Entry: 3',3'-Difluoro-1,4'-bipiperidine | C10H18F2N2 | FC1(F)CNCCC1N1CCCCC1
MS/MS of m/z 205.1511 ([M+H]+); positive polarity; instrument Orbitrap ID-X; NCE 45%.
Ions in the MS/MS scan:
53.0387 97 C4H5+
73.0448 637 C4H6F+
80.0495 40 C5H6N+
86.0965 246 C5H12N+
91.0354 187 C4H5F2+
100.0557 941 C5H7FN+
102.0714 118 C5H9FN+
112.1122 112 C7H14N+
120.0620 999 C5H8F2N+
142.1028 30 C8H13FN+
156.1185 20 C9H15FN+
165.1389 86 C10H17N2+
185.1452 49 C10H18FN2+
205.1514 518 C10H19F2N2+
